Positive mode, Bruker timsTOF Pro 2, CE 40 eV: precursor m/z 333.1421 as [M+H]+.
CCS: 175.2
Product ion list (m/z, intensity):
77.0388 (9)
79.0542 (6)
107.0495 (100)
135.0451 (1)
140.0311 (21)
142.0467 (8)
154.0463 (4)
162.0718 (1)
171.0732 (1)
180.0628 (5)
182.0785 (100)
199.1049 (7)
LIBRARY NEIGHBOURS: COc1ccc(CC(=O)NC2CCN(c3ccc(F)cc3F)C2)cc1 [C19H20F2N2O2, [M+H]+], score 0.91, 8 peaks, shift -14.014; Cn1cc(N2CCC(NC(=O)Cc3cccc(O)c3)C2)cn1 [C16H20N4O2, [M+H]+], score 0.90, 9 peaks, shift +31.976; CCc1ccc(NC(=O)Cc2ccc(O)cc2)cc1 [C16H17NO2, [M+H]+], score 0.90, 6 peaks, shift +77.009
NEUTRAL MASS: 332.1336
FORMULA: C18H18F2N2O2
PRECURSOR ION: C18H19F2N2O2+
DIAGNOSTIC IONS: 77.0388 = phenyl
GROUPS: amide, phenol, aniline nitrogen, benzene ring, pyrrolidine, aryl fluoride
SMILES: O=C(Cc1ccccc1O)NC1CCN(c2ccc(F)cc2F)C1
NAME: N-[1-(2,4-difluorophenyl)pyrrolidin-3-yl]-2-(2-hydroxyphenyl)acetamide
